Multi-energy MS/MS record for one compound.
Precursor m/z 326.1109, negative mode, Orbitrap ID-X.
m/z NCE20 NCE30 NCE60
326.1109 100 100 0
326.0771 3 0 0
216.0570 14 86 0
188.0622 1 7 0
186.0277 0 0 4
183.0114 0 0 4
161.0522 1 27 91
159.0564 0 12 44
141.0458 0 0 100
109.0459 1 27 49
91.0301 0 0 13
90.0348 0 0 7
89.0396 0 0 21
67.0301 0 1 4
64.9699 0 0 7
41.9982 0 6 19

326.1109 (C18H14F2N3O-) dominates at low energy and 141.0458 (C9H5N2-) at high energy.
- Adduct: [M-H]-
- Annotated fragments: 161.0522 C9H6FN2-; 141.0458 C9H5N2-; 109.0459 C7H6F-; 89.0396 C7H5-; 41.9982 CNO-
- Molecular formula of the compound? C18H15F2N3O
- Proposed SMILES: Cc1ccc(F)cc1C(=O)NCc1ccc(-n2ccnc2)c(F)c1
